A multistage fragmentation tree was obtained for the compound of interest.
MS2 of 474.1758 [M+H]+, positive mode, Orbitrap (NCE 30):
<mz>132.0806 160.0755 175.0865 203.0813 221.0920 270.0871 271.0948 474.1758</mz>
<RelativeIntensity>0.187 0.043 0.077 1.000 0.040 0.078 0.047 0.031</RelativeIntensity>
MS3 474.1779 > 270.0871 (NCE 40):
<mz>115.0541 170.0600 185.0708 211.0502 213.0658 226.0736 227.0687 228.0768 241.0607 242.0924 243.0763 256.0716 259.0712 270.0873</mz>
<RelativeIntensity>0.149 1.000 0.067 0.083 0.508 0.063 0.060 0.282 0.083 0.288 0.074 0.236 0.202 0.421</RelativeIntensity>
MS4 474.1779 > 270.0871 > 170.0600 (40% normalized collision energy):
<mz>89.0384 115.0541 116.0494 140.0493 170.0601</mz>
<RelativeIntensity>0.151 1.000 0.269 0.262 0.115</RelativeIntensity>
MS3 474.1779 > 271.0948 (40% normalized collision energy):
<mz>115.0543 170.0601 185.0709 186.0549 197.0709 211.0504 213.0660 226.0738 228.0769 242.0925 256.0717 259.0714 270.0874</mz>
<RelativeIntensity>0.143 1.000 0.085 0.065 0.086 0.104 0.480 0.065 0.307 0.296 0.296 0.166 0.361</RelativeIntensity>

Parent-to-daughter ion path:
C25H24N5O5+ -(C11H12N2O2)-> C14H12N3O3+ -(C3H4N2O2)-> C11H8NO+
C25H24N5O5+ -(C11H11N2O2)-> C14H13N3O3+
What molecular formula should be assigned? C25H23N5O5
Enter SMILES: Cc1cc(-c2cc(C(=O)NCc3cccc(C4(C)NC(=O)NC4=O)c3)c3c(C)noc3n2)c(C)o1
